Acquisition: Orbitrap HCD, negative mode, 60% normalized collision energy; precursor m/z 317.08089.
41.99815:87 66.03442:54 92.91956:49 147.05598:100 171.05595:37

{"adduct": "[M+Cl]-", "neutral_mass": "282.1117", "candidate_formulas": "C15H14N4O2 (-0.7 ppm), C12H23FO2S2 (-3.1 ppm), C8H14N10S (-3.1 ppm); 16 CHNOPSFCl formulas within 5 ppm", "formula": "C15H14N4O2", "precursor_ion": "C15H14ClN4O2-", "class": "Indolines", "smiles": "CC(=C1C(=O)Nc2ccc(NC(N)=O)cc21)c1ccc[nH]1"}
